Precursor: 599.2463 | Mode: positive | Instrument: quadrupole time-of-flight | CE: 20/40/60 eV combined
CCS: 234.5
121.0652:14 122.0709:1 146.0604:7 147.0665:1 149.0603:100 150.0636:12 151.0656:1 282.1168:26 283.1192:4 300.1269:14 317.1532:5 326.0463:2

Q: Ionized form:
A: [2M+H]+
Q: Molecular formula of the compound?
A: C14H21NO4S
Q: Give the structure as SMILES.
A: Cc1cc(CNS(=O)(=O)CC(C)(C)C)ccc1C(=O)O
Q: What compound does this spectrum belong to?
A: 4-[(2,2-dimethylpropanesulfonamido)methyl]-2-methylbenzoic acid
